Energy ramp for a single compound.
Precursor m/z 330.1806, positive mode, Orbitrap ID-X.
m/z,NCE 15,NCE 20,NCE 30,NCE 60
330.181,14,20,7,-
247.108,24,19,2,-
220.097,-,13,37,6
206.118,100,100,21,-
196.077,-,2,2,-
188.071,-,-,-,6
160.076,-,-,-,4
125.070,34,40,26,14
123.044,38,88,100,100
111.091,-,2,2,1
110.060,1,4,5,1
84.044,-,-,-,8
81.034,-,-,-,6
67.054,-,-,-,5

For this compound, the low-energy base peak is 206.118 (C12H16NO2+) and the high-energy base peak is 123.044 (C7H7O2+).
{"adduct": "[M+H]+", "formula": "C18H23N3O3", "smiles": "Cc1cc(OC2CCN(C(=O)c3cc(C)oc3C)CC2)nc(C)n1"}
